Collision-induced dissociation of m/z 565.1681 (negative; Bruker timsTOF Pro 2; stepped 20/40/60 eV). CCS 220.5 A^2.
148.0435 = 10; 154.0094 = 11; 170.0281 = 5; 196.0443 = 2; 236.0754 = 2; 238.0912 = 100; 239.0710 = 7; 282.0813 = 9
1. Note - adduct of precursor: [2M-H]-
2. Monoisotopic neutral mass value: 283.0878
3. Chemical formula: C13H17NO4S
4. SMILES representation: C=CCC(C)NS(=O)(=O)c1cccc(CC(=O)O)c1
